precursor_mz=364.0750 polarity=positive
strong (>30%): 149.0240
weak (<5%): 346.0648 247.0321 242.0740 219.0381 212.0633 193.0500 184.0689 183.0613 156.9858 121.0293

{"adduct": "[M+H]+", "formula": "C18H15ClFNO4", "smiles": "O=C(c1cccc2c1OCO2)N1CCOC(c2ccc(F)cc2Cl)C1", "instrument": "Bruker timsTOF Pro 2", "collision_energy": "40 eV", "ccs": "177.0"}
